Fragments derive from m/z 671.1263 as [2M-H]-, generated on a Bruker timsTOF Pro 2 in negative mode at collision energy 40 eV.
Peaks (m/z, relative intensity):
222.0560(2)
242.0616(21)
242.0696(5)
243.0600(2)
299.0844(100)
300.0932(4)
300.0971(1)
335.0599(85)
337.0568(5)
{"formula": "C16H14ClFN2O3", "groups": "amide, phenol, benzene ring, aryl fluoride, aryl chloride", "smiles": "CNC(=O)c1cc(NC(=O)Cc2ccc(O)cc2Cl)ccc1F"}
